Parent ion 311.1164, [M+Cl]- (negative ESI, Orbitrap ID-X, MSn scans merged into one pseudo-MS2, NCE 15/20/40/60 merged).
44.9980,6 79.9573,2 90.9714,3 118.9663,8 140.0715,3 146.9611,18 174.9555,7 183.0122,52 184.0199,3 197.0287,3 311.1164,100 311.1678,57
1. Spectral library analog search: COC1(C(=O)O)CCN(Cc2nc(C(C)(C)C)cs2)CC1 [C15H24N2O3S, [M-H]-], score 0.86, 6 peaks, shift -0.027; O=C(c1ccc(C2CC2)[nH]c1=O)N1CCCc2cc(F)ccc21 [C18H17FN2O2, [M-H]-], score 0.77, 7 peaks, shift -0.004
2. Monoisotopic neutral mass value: 276.1474
3. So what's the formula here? C15H20N2O3
4. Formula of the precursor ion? C15H20ClN2O3-
5. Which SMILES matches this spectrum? O=C(NCCC1(O)CCC1)Nc1cccc2c1CCO2
